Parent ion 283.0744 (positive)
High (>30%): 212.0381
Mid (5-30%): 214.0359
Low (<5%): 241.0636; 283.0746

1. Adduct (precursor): [M+H-CH3OH]+
2. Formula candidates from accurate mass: C13H18N2O5S (-1.0 ppm), C16H23ClS2 (+1.2 ppm), C14H14N6OS (-5.2 ppm); 63 CHNOPSFCl formulas within 10 ppm
3. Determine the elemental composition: C13H18N2O5S
4. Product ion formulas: 212.0381 C9H10NO3S+
5. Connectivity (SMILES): CCNS(=O)(=O)c1ccc(C(=O)NCCC(=O)OC)cc1
6. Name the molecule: methyl 3-{[4-(ethylsulfamoyl)phenyl]formamido}propanoate
7. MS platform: Bruker timsTOF Pro 2
8. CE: 20 eV
9. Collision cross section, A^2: 168.5
